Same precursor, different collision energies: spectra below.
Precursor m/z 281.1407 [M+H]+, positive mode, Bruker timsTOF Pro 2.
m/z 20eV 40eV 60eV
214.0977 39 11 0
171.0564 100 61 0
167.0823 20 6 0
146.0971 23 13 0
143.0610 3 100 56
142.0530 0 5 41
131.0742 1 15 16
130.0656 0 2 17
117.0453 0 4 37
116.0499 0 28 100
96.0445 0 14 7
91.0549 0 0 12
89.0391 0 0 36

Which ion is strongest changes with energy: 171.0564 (C10H7N2O+) at the low end, 116.0499 (C8H6N+) at the high end.
What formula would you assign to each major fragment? 214.0977 C12H12N3O+; 171.0564 C10H7N2O+; 143.0610 C9H7N2+; 142.0530 C9H6N2+; 131.0742 C9H9N+; 130.0656 C9H8N+; 117.0453 C7H5N2+; 116.0499 C8H6N+. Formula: C16H16N4O. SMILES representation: O=C(NCCn1cccc1)c1cccc(-n2cccn2)c1.
